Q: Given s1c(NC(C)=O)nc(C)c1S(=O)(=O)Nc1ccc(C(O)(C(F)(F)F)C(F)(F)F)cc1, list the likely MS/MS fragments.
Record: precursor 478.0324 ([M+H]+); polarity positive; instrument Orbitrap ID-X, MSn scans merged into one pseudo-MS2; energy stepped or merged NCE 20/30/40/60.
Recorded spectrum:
# >30%
114.024,87.014,190.048
# 5-30%
436.022,478.032,113.017,71.990,129.012
